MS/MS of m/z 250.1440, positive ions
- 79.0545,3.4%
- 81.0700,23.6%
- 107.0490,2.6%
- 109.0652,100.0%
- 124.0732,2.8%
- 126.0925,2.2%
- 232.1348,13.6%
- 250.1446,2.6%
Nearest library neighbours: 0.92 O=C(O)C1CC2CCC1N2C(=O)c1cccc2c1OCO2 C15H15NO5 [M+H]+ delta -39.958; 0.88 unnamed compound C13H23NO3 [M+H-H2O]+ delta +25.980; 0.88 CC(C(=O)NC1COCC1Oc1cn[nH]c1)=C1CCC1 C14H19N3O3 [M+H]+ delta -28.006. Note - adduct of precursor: [M+H]+. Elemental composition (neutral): C14H19NO3. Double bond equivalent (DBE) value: 6. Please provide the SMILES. N(C(=O)C12CCCC1C2)C1CC1C1CC1C(=O)O. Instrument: Bruker timsTOF Pro 2. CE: 20 eV. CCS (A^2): 156.2.
